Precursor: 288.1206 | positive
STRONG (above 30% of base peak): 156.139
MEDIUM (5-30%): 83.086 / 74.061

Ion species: [M+H]+. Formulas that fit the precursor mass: C12H21N3OS2 (+2.5 ppm), C11H17N3O6 (+5.5 ppm), C12H15F6N (+8.5 ppm); 31 CHNOPSFCl formulas within 10 ppm. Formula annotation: C12H21N3OS2. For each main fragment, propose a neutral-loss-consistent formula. 156.139 C9H18NO+; 83.086 C6H11+; 74.061 C3H8NO+. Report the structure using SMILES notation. CSc1nnc(CN(CCO)C2CCCCC2)s1. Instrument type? Bruker timsTOF Pro 2. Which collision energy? stepped 20/40/60 eV. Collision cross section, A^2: 169.0.
